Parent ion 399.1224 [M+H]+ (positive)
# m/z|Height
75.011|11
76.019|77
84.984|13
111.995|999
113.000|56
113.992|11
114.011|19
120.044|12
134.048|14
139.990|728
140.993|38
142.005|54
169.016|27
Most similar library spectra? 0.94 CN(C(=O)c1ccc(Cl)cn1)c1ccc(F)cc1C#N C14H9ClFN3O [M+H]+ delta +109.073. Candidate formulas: C20H19ClN4O3 (+1.4 ppm), C15H24F2N2O4S2 (+1.4 ppm), C16H20F2N6S2 (-1.9 ppm), C10H26Cl2FN6O3P (-3.5 ppm); 188 CHNOPSFCl formulas within 10 ppm. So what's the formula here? C20H19ClN4O3. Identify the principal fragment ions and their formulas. 142.005 C6H5ClNO+, 139.990 C6H3ClNO+, 111.995 C5H3ClN+, 76.019 C5H2N+. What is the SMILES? C1CN(C(=O)c2cncc(Cl)c2)CCC1c1nc(-c2ccccc2OC)no1. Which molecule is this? 3-chloro-5-{4-[3-(2-methoxyphenyl)-1,2,4-oxadiazol-5-yl]piperidine-1-carbonyl}pyridine. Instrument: Bruker timsTOF Pro 2. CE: 60 eV. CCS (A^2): 186.2.
